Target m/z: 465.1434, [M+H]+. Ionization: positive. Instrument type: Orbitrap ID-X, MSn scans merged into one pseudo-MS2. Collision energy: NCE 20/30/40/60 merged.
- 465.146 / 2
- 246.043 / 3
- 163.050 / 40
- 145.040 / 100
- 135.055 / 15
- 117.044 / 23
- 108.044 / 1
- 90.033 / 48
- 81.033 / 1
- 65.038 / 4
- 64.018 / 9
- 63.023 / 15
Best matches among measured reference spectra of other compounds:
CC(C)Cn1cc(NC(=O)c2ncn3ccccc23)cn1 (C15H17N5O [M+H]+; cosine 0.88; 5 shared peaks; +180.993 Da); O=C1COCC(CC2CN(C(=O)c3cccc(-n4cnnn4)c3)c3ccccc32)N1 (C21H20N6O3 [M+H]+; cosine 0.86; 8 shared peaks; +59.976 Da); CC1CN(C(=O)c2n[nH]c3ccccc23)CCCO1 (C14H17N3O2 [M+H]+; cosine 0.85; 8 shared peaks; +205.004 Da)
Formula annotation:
C23H21ClN6O3
Which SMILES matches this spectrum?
COCCOc1nc(-c2ccc(Cl)nc2)nc2c1CN(C(=O)c1ncn3ccccc13)CC2
Which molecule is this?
THPP-1
